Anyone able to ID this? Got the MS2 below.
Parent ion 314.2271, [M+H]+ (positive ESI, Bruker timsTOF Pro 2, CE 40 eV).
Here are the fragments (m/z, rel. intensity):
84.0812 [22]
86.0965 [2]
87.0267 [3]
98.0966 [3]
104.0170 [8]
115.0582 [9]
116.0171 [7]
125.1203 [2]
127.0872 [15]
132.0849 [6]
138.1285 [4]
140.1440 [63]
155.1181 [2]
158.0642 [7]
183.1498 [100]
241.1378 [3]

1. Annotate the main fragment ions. 183.1498 C10H19N2O+; 140.1440 C9H18N+; 127.0872 C6H11N2O+; 115.0582 C6H11S+; 84.0812 C5H10N+
2. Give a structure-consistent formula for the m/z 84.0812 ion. C5H10N+
3. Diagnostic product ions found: 84.0812 = tetrahydropyridinium (piperidine type)
4. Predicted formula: C16H31N3OS
5. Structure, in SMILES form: CCC1CN(C(=O)NC2CCN(CC(C)C)CC2)CCS1
